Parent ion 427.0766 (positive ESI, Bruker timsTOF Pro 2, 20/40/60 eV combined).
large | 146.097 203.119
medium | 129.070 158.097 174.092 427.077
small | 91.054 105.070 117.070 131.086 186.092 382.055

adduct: [M+H]+
neutral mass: 426.0691
formula: C20H19BrN4O2
rdbe: 13
smiles: c1(Br)cccc(-c2noc(CN3CCC(C(N)=O)(c4ccccc4)C3)n2)c1
